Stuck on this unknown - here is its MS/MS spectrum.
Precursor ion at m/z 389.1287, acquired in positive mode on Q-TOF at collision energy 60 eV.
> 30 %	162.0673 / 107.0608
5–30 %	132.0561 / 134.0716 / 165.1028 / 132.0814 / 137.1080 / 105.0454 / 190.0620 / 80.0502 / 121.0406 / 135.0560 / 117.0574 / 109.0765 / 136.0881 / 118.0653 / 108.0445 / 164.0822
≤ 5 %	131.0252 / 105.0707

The [M+H]+ assignment implies a neutral mass of 389.1287 - 1.0073 = 388.1214 Da.
Elemental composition C18H20N4O4S (+2.3 ppm, RDBE 11), picked from 152 formulas within 10 ppm.
Observed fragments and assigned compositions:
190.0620 C9H8N3O2+, loss of C9H13NO2S
162.0673 C8H8N3O+, loss of C10H13NO3S
134.0716 C7H8N3+, loss of C11H13NO4S
132.0814 C9H10N+, loss of C9H11N3O4S
132.0561 C7H6N3+, loss of C11H15NO4S
107.0608 C6H7N2+, loss of C12H14N2O4S
105.0454 C6H5N2+, loss of C12H16N2O4S
Parts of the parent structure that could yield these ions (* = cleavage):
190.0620 *C(=O)Cn1cnc2c(c1=O)CCN(*)C2
162.0673 *Cn1cnc2c(c1=O)CCN(*)C2
So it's N1(S(C)(=O)=O)CCc2c(ncn(CC(=O)N3CCc4ccccc43)c2=O)C1, which fits C18H20N4O4S.
